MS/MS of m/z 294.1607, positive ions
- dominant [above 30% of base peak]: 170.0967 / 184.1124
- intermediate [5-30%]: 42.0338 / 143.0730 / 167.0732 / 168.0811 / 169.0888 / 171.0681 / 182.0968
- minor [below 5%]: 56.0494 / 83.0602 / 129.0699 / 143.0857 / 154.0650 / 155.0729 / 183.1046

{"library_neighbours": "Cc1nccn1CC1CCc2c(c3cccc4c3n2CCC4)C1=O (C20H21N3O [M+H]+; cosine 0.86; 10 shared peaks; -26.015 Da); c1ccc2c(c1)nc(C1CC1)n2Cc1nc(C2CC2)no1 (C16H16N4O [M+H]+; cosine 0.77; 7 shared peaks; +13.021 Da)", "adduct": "[M+H]+", "neutral_mass": "293.1528", "formula": "C18H19N3O", "fragments": "184.1124 C13H14N+; 170.0967 C12H12N+; 169.0888 C12H11N+", "name": "ondansetron", "smiles": "Cc1nccn1CC1CCc2c(c3ccccc3n2C)C1=O", "instrument": "Orbitrap ID-X", "collision_energy": "NCE 60%"}
